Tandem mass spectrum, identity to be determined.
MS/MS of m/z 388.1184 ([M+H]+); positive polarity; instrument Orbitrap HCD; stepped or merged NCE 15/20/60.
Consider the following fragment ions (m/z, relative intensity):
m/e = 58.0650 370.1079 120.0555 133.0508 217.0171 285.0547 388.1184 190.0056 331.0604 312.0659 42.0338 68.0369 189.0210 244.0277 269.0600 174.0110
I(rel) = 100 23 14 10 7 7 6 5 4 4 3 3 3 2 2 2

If [M+H]+ is correct, the neutral compound is 388.1184 - 1.0073 = 387.1111 Da.
65 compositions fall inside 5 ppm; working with C18H18ClN5O3 (+3.4 ppm; RDBE 12).
Given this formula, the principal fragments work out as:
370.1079 C18H17ClN5O2+, loss of water (H2O)
285.0547 C14H10ClN4O+, loss of C4H9NO2
217.0171 C11H6ClN2O+, loss of C7H13N3O2
190.0056 C10H5ClNO+, loss of C8H14N4O2
58.0650 C3H8N+, loss of C15H11ClN4O3
Pretty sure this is CC(CO)NC(=O)c1cc(-c2ccc(Cl)cc2)nn(-c2cnn(C)c2)c1=O - formula checks out as C18H18ClN5O3.
